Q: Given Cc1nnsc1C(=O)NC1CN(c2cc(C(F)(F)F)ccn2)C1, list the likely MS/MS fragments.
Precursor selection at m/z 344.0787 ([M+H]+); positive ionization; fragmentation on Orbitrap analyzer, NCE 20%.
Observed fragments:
Low (up to 5%) | 205.0042 261.0305
Mid (5 to 30%) | 110.0599 126.0371 130.0320 142.0320 163.0477 175.0479 202.0712 260.0465 266.0662 288.0781 299.0464
High (over 30%) | 73.0105 154.0320 187.0478 201.0634 235.0512 244.0693 316.0726
